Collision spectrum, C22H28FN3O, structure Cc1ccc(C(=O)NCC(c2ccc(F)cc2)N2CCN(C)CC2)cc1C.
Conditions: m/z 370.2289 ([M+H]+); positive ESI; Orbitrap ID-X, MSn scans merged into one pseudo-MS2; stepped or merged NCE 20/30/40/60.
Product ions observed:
[51.0229] 16 = C4H3+
[77.0385] 41 = C6H5+
[79.0541] 53 = C6H7+
[95.0490] 32
[101.1072] 11 = C5H13N2+
[103.0542] 28 = C8H7+
[105.0446] 11
[105.0698] 51 = C8H9+
[123.0803] 16
[133.0647] 100 = C9H9O+
[133.0758] 27 = C8H9N2+
[270.1289] 12 = C17H17FNO+
